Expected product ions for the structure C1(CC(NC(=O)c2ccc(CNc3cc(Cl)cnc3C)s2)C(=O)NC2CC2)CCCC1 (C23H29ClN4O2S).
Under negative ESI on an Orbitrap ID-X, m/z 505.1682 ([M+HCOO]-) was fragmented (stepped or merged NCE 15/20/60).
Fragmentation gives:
# m/z, INTENSITY, Annotation
41.9981, 125, CNO-
82.9957, 50, C4H3S-
108.0815, 65, C7H10N-
138.0432, 412, 
141.0222, 574, C6H6ClN2-
193.1345, 26, C11H17N2O-
221.1291, 703, C12H17N2O2-
222.0959, 36, C12H16NOS-
237.0251, 44, C11H10ClN2S-
305.1326, 32, C16H21N2O2S-
459.1624, 999, C23H28ClN4O2S-
